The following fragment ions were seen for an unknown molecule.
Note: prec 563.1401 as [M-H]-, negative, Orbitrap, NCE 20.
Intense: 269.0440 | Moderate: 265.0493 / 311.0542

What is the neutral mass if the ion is [M-H]-? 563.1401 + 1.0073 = 564.1474 Da.
For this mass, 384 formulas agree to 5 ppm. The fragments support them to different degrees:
C24H24N10O3S2 -0.1 ppm, 100%
C31H21F5N2O3 +0.3 ppm, 100%
C20H21FN10O9 -0.6 ppm, 100%
C26H28O14 -0.9 ppm, 100%
Candidate C26H28O14 preferred (-0.9 ppm, RDBE 13); candidates such as C24H24N10O3S2 achieve the same coverage only with more heteroatom kinds.
Taking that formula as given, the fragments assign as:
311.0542 C17H11O6-, loss of C9H16O8
269.0440 C15H9O5-, loss of C11H18O9
265.0493 C16H9O4-, loss of C10H18O10
Compound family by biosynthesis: Polyketides / Polycyclic aromatic polyketides
Where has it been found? Rubia tinctorum, Rubia yunnanensis, Rubia wallichiana, Rubia argyi and 6 more
The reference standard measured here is Lucidin-3-O-primveroside, C26H28O14, O=C1c2ccccc2C(=O)c2c1cc(OC1OC(COC3OCC(O)C(O)C3O)C(O)C(O)C1O)c(CO)c2O.
